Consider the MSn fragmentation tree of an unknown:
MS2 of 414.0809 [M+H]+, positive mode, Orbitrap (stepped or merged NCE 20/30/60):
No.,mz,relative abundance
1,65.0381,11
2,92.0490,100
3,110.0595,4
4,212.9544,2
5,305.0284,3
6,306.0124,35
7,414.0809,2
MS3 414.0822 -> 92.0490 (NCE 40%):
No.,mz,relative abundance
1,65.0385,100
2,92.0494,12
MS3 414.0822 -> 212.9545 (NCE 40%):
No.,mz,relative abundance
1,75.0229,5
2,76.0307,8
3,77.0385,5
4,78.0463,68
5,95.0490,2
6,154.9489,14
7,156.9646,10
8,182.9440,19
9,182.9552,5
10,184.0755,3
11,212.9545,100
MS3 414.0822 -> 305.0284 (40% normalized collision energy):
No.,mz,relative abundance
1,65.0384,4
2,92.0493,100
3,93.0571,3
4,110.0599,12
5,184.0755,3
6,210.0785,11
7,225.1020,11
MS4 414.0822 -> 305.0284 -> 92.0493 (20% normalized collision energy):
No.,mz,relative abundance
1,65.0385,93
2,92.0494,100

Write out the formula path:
C20H21BrN3O2+ -(C14H15BrN2O2)-> C6H6N+
C20H21BrN3O2+ -(C12H15N3)-> C8H6BrO2+
C20H21BrN3O2+ -(C6H7NO)-> C14H14BrN2O+ -(C8H8BrNO)-> C6H6N+
{"formula": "C20H20BrN3O2", "name": "N-[3-bromo-5-methoxy-4-(3-pyridinylmethoxy)benzyl]-N-(2-pyridinylmethyl)amine", "smiles": "COc1cc(CNCc2ccccn2)cc(Br)c1OCc1cccnc1"}
